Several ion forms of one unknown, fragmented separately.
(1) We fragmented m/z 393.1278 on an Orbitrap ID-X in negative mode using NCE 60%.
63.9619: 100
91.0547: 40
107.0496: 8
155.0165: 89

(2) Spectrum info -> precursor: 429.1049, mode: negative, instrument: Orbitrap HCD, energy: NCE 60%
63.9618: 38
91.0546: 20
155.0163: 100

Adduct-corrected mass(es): 394.1351 from 393.1278 as [M-H]-, 394.1355 from 429.1049 as [M+Cl]-.
Formula	C22H22N2O3S
Fragments	from the [M-H]- precursor, 155.0165 C7H7O2S-; 107.0496 C7H7O-; 91.0547 C7H7-; 63.9619 O2S-
Smiles	C(Oc1cccc(C=NNS(=O)(=O)c2ccc(C)cc2)c1)c1ccc(C)cc1
